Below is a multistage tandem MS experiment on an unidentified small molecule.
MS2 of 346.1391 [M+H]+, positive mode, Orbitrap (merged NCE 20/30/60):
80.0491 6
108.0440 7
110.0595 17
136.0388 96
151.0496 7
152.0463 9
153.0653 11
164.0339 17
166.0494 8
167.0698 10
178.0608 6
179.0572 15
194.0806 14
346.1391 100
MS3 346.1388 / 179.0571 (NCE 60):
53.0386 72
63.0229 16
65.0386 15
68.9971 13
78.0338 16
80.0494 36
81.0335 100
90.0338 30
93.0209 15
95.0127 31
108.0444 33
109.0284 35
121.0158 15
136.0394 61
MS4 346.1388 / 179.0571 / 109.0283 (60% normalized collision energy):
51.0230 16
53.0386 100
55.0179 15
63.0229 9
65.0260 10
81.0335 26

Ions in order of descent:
C17H20N3O5+, minus C8H11N2O2 gives C9H9NO3+
Question: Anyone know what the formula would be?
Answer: C17H19N3O5
Question: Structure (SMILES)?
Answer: COc1cc(OC)c(OC)cc1C=NNC(=O)c1ccc(=O)n(C)c1
